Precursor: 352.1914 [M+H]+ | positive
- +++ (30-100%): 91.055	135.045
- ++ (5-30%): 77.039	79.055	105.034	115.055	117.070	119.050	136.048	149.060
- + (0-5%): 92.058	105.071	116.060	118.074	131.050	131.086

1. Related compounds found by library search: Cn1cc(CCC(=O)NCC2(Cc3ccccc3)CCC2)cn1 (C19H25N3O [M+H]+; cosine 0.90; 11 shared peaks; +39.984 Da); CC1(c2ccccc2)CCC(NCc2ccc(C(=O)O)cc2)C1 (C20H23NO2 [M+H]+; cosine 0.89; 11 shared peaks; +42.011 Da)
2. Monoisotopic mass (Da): 351.1834
3. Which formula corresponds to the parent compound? C22H25NO3
4. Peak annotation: 135.045 C8H7O2+; 117.070 C9H9+; 115.055 C9H7+; 91.055 C7H7+; 77.039 C6H5+
5. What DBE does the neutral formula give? 11
6. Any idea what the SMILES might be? O=C(CCc1cccc2c1OCO2)N1CCCC1CCc1ccccc1
7. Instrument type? Bruker timsTOF Pro 2
8. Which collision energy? 60 eV
9. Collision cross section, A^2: 181.1
